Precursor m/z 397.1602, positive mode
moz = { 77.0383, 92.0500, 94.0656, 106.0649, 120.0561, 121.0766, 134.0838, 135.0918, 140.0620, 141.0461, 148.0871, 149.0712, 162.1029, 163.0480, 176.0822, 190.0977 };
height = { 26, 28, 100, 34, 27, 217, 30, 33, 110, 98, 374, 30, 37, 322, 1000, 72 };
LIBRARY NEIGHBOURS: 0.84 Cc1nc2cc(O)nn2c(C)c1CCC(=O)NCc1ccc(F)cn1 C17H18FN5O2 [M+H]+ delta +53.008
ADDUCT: [M+H]+
NEUTRAL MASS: 396.1522
FORMULA: C17H19F3N6O2
PRECURSOR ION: C17H20F3N6O2+
FRAGMENTS: 176.0822 C9H10N3O+; 163.0480 C6H6F3N2+; 148.0871 C8H10N3+
SMILES: Cc1nc2cc(O)nn2c(C)c1CCC(=O)NCc1c(C(F)(F)F)cnn1C
INSTRUMENT: Bruker timsTOF Pro 2
COLLISION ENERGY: 60 eV
CCS: 174.6
